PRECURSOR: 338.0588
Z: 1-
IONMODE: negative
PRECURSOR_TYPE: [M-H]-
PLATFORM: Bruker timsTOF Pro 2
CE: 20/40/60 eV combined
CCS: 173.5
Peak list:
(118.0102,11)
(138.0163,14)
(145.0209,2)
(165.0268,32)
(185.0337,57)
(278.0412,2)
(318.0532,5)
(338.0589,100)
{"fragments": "318.0532 C15H10F2N3OS-; 138.0163 C7H2F2N-; 118.0102 C7HFN-", "neutral_losses": "FH (hydrogen fluoride) to 318.0532", "formula": "C15H12F3N3OS", "rdbe": "10", "groups": "pyridine; thiophene; pyrimidine; trifluoromethyl", "smiles": "Cc1sc2nc(Cc3ccc(C(F)(F)F)cn3)[nH]c(=O)c2c1C"}
